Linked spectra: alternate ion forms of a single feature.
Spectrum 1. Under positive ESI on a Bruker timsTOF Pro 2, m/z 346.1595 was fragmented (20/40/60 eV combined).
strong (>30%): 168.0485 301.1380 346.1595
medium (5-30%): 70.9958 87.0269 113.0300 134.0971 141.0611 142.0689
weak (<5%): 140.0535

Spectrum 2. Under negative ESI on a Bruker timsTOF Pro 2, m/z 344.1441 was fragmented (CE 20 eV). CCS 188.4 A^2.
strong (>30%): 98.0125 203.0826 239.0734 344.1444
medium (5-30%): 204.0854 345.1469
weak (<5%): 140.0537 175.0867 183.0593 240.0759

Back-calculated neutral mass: 345.1522 from 346.1595 as [M+H]+, 345.1514 from 344.1441 as [M-H]-.
formula: C18H23N3O2S
fragments: from the [M-H]- precursor, 239.0734 C10H13N3O2S-; 203.0826 C11H11N2O2-; 183.0593 C8H11N2OS-; 175.0867 C10H11N2O-; 98.0125 C3H2N2O2-
smiles: CCCc1nc(C)c(C(=O)NC(C(N)=O)C(C)c2ccccc2)s1
